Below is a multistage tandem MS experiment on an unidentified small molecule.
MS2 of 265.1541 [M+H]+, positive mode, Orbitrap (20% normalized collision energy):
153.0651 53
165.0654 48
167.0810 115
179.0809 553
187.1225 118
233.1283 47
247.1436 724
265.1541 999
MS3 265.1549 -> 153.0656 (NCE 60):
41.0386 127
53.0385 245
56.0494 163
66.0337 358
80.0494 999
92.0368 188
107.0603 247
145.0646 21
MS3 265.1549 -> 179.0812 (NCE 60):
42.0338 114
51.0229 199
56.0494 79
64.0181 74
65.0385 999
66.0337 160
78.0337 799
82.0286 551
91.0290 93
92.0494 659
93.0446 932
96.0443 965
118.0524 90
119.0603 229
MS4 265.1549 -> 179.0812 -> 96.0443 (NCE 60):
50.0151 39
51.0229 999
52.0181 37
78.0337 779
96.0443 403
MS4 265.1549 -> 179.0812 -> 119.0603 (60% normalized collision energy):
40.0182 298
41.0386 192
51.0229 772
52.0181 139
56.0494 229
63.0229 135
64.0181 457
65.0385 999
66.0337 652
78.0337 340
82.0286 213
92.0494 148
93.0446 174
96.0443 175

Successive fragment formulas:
C14H21N2O3+ -(C7H12O)-> C7H9N2O2+
C14H21N2O3+ -(C5H10O)-> C9H11N2O2+ -(C4H5NO)-> C5H6NO+
C14H21N2O3+ -(C5H10O)-> C9H11N2O2+ -(C2H4O2)-> C7H7N2+
{"formula": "C14H20N2O3", "smiles": "COC(=O)c1cccc(N(C)CC2CCCC2O)n1"}
